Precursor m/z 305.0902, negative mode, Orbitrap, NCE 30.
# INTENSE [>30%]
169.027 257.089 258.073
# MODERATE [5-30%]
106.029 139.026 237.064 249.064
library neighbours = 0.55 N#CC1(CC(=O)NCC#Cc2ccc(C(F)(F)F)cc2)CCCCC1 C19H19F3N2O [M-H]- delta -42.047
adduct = [M-H]-
neutral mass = 306.0980
formula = C16H13F3N2O
smiles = N#CC1(CC(=O)NCC#Cc2ccc(C(F)(F)F)cc2)CC1
